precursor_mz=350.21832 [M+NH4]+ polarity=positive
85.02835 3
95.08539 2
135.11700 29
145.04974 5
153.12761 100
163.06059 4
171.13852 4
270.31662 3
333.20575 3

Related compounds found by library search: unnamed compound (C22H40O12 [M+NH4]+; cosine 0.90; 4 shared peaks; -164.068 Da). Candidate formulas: C17H32O2S2 (+0.4 ppm), C17H24N4O3 (-1.0 ppm), C13H28F3N2O2P (+1.3 ppm), C16H28O7 (+3.0 ppm); 15 CHNOPSFCl formulas within 5 ppm. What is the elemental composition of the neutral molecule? C16H28O7. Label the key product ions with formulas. 171.13852 C10H19O2+; 163.06059 C6H11O5+; 153.12761 C10H17O+; 145.04974 C6H9O4+; 135.11700 C10H15+. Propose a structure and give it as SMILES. CC(C)C1=CCC(C)(O)C(OC2OC(CO)C(O)C(O)C2O)C1. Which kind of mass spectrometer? Orbitrap ID-X. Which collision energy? NCE 15.
